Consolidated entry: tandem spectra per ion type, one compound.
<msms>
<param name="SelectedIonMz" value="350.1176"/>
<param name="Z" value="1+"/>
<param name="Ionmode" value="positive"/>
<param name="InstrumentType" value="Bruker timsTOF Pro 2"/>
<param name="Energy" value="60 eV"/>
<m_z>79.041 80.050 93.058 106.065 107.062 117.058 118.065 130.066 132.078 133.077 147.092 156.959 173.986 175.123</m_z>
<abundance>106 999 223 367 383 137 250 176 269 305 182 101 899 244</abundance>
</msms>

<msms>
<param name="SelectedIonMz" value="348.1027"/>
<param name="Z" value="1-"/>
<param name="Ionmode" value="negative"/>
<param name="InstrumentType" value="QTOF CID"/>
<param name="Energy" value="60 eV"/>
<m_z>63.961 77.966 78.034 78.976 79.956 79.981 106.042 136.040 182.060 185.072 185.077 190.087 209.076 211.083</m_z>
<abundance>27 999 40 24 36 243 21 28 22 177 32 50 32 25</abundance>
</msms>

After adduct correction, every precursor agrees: 349.1103 from 350.1176 as [M+H]+, 349.1100 from 348.1027 as [M-H]-.
Question: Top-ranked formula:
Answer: C16H19N3O4S
Question: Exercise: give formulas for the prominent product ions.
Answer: from the [M+H]+ precursor, 173.986 C5H4NO4S+; 133.077 C8H9N2+; 107.062 C6H7N2+; 106.065 C7H8N+; 80.050 C5H6N+
Question: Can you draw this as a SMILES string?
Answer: NS(=O)(=O)c1cc(C(=O)N2CCCCCC2c2ccncc2)co1
